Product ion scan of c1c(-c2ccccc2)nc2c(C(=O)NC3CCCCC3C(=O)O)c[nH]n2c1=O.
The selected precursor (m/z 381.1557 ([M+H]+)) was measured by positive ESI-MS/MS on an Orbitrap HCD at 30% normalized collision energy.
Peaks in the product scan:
109.0645 | 14 "C7H9O+"; 126.0910 | 4 "C7H12NO+"; 144.1017 | 22 "C7H14NO2+"; 237.0772 | 7 "C13H9N4O+"; 238.0618 | 5 "C13H8N3O2+"; 255.0878 | 3 "C13H11N4O2+"; 256.0718 | 100; 363.1456 | 3 "C20H19N4O3+"
